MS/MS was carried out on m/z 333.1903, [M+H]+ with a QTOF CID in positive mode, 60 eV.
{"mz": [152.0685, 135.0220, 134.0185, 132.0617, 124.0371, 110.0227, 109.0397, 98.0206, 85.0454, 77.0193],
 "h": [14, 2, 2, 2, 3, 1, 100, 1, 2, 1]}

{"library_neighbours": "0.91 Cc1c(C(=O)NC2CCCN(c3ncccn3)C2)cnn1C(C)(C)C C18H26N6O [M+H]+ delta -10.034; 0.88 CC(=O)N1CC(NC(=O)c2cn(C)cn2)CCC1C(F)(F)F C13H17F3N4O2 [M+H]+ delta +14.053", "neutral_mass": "332.1824", "formula": "C15H23F3N4O", "fragments": "152.0685 C6H9F3N+, 109.0397 C5H5N2O+", "groups": "amide; primary amine; piperidine; pyrazole; trifluoromethyl", "smiles": "Cc1cc(C(=O)N2CC(N)CCC2C(F)(F)F)nn1C(C)(C)C"}
